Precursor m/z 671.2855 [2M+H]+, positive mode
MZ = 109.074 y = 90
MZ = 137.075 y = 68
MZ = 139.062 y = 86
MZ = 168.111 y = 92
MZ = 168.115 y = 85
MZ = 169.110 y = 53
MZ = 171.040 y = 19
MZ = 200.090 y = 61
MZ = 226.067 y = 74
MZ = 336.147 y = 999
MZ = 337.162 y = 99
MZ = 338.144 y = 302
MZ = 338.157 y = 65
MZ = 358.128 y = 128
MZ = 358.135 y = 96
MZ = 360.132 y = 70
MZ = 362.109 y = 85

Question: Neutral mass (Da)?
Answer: 335.1401
Question: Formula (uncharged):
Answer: C17H22ClN3O2
Question: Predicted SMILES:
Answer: c1cc(Cl)ccc1C(COC)N(C)C(=O)Cc1c(C)n[nH]c1C
Question: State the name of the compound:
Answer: N-[1-(4-chlorophenyl)-2-methoxyethyl]-2-(3,5-dimethyl-1H-pyrazol-4-yl)-N-methylacetamide
Question: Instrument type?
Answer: Bruker timsTOF Pro 2
Question: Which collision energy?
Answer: 20/40/60 eV combined
Question: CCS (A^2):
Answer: 259.7
